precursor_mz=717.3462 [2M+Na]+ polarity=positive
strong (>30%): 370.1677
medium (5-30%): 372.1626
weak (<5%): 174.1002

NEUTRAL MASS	347.1780
FORMULA	C17H25N5OS
FRAGMENTS	370.1677 C17H25N5NaOS+
SMILES	CC(C)(C)c1nc(CNC(=O)N2CCCCC2c2cn[nH]c2)cs1
INSTRUMENT	Bruker timsTOF Pro 2
COLLISION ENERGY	20/40/60 eV combined
CCS	261.2
